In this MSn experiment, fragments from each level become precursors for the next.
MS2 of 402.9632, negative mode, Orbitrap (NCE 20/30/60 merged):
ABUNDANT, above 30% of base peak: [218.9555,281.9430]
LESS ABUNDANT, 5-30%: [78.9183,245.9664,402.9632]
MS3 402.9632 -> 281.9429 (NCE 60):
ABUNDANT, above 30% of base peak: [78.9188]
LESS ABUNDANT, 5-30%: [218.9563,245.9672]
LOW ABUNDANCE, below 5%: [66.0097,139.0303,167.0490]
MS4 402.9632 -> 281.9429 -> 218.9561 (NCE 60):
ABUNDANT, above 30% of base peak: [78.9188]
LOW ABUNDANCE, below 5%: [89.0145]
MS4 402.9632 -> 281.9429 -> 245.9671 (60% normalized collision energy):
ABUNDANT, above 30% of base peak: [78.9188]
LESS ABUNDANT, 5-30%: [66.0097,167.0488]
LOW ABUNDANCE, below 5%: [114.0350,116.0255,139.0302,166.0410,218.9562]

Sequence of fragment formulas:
C13H13BrClN4O2S- -(C3H7NO2S)-> C10H6BrClN3- -(ClH)-> C10H5BrN3-
adduct: [M-H]-
formula: C13H14BrClN4O2S
smiles: CCCNS(=O)(=O)Nc1ncnc(Cl)c1-c1ccc(Br)cc1
